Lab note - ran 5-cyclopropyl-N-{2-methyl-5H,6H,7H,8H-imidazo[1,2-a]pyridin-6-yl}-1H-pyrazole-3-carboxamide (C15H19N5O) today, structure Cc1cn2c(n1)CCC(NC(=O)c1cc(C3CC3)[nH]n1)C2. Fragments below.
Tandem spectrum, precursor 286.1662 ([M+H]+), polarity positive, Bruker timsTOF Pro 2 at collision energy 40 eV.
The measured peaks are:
95.061[0.17],109.077[0.27],133.076[0.21],135.056[0.79],135.092[1.00],152.119[0.37],178.098[0.30],286.167[0.19]
